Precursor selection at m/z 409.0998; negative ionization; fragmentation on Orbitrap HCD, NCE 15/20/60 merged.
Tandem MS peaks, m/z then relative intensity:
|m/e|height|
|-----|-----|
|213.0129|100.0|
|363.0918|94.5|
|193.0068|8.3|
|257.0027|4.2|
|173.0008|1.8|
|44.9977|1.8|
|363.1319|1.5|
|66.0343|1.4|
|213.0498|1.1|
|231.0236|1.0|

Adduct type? [M+HCOO]-. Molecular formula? C16H14F6N2O. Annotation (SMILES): O=C(NCCCn1cccc1)c1cc(C(F)(F)F)cc(C(F)(F)F)c1.
